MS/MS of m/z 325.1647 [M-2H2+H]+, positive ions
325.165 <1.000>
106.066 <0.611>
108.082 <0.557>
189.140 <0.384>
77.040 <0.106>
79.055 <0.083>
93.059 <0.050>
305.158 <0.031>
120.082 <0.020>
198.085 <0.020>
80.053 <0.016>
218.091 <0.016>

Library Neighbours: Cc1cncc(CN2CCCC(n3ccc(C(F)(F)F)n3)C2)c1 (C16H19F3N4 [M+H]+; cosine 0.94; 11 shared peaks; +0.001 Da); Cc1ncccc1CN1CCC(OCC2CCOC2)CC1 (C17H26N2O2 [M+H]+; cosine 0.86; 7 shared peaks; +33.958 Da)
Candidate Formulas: C12H29ClN4O4 (+3.0 ppm), C18H24N4O2 (-3.7 ppm), C13H24N6O4 (+8.6 ppm), C17H29ClN2O2 (-9.2 ppm); 30 CHNOPSFCl formulas within 10 ppm
Formula: C18H24N4O2
Fragments: 189.140 C12H17N2+; 108.082 C7H10N+; 106.066 C7H8N+; 93.059 C6H7N+; 79.055 C6H7+; 77.040 C6H5+
Diagnostic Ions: 77.040 = phenyl
Groups: methoxy; tertiary amine; benzene ring
Smiles: COc1ccc(CN2CCCN(c3nnc(C4CC4)o3)CC2)cc1
Name: 1-(5-cyclopropyl-1,3,4-oxadiazol-2-yl)-4-[(4-methoxyphenyl)methyl]-1,4-diazepane
Instrument: Bruker timsTOF Pro 2
Collision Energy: stepped 20/40/60 eV
Ccs: 169.1
